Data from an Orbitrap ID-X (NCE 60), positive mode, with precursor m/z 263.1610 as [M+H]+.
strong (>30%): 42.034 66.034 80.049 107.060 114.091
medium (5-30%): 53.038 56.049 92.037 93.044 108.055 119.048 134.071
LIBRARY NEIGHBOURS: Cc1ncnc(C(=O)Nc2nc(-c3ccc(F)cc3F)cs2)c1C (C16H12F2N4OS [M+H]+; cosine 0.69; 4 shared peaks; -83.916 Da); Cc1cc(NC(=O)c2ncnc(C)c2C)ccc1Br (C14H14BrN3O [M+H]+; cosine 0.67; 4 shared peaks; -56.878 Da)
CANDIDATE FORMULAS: C12H26N2S2 (-0.1 ppm), C12H18N6O (-1.9 ppm), C7H18F4N6 (+3.1 ppm); 6 CHNOPSFCl formulas within 5 ppm
FORMULA: C12H18N6O
FRAGMENTS: 114.091 C6H12NO+, 80.049 C5H6N+, 66.034 C4H4N+, 56.049 C3H6N+, 42.034 C2H4N+
RDBE: 7
GROUPS: tertiary amine; morpholine; pyrazole
SMILES: CC1COCCN1Cc1cn(-c2cnn(C)c2)nn1
